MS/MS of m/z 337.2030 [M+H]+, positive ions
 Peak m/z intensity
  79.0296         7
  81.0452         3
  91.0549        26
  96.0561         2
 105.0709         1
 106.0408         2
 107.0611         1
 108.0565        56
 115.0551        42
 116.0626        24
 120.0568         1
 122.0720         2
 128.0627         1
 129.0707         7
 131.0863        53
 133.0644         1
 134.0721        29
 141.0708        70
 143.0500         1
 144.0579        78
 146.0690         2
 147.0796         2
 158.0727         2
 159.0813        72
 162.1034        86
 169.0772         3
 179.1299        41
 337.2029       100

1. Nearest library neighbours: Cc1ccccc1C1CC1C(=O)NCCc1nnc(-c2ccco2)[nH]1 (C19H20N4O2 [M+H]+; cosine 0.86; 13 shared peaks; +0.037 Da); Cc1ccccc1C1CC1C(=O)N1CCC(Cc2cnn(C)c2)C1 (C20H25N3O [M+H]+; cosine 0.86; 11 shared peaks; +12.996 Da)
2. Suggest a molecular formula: C20H24N4O
3. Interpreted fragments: 162.1034 C9H12N3+, 159.0813 C11H11O+, 144.0579 C8H6N3+, 141.0708 C11H9+, 108.0565 C5H6N3+
4. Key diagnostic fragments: 91.0549 = benzyl/tropylium
5. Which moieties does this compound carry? amide, benzene ring, piperidine, pyrimidine
6. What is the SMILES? Cc1ccccc1C1CC1C(=O)NC1CCN(c2ncccn2)CC1
7. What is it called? 2-(2-methylphenyl)-N-[1-(pyrimidin-2-yl)piperidin-4-yl]cyclopropane-1-carboxamide
8. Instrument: Bruker timsTOF Pro 2
9. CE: stepped 20/40/60 eV
10. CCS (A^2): 186.0
